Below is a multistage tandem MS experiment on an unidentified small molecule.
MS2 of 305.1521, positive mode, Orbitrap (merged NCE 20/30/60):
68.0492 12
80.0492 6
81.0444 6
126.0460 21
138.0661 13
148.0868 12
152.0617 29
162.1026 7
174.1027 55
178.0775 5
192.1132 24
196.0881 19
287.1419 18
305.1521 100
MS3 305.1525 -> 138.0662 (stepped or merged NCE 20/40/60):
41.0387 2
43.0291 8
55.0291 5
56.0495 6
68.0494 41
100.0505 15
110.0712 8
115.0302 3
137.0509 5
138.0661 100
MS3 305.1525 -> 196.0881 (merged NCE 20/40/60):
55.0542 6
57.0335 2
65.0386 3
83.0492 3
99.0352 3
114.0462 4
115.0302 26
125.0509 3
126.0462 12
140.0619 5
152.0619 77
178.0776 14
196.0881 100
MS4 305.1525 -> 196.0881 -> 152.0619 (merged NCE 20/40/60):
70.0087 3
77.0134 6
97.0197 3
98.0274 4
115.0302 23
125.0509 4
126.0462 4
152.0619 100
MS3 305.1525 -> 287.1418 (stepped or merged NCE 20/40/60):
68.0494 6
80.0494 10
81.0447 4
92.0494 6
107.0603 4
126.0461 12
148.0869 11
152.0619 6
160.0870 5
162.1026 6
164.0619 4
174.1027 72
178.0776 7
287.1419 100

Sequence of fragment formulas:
C14H18FN6O+ -(C8H10FN3)-> C6H8N3O+
C14H18FN6O+ -(C5H7N3)-> C9H11FN3O+ -(C2H4O)-> C7H7FN3+
C14H18FN6O+ -(H2O)-> C14H16FN6+
Precursor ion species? [M+H]+
Neutral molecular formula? C14H17FN6O
Please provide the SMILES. Fc1cnc(NCC2CCC(c3nc(C4CC4)n[nH]3)O2)nc1
